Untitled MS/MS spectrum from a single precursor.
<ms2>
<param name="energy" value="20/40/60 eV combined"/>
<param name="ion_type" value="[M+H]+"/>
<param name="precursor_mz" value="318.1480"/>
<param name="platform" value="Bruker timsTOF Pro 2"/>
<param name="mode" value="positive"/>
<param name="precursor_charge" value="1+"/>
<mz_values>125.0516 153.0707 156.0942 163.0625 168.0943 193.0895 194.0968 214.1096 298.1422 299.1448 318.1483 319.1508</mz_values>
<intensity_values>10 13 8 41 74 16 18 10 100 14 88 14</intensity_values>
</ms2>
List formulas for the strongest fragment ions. 298.1422 C14H16N7O+, 168.0943 C8H11FN3+, 163.0625 C7H7N4O+
Which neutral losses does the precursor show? FH (hydrogen fluoride) to 298.1422
Predicted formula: C14H16FN7O
What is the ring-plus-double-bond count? 10
Q: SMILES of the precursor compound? CCc1ncnc(N(C)Cc2nnc3c(=O)n(C)ccn23)c1F
